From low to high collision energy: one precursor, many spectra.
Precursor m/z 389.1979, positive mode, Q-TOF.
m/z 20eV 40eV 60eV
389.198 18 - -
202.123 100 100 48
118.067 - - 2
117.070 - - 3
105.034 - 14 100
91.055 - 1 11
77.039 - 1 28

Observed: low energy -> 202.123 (C13H16NO+) base peak; high energy -> 105.034 (C7H5O+) base peak.
Fragmented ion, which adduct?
[M+H]+
Peak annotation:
202.123 C13H16NO+, 105.034 C7H5O+, 77.039 C6H5+
Proposed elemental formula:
C23H24N4O2
Elucidated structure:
O=C(Nc1cnn(CC2CCCCN2C(=O)c2ccccc2)c1)c1ccccc1
Title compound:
N-{1-[(1-benzoylpiperidin-2-yl)methyl]-1H-pyrazol-4-yl}benzamide
